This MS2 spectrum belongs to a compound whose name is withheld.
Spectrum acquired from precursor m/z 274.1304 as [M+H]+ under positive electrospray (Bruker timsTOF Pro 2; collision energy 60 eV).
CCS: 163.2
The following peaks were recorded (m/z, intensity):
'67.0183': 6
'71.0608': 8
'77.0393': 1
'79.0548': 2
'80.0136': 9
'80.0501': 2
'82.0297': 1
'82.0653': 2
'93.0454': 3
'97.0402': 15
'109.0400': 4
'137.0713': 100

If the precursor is [M+H]+, then M = 274.1304 - 1.0073 = 273.1231 Da.
17 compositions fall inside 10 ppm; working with C13H15N5O2 (+2.0 ppm; RDBE 9).
Formulas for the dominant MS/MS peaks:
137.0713 C7H9N2O+, loss of C6H7N3O
109.0400 C5H5N2O+, loss of C8H11N3O
97.0402 C4H5N2O+, loss of C9H11N3O
80.0136 C4H2NO+, loss of C9H14N4O
In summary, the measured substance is Cc1nccnc1C(=O)NCc1cc2n(n1)CCCO2, of composition C13H15N5O2.
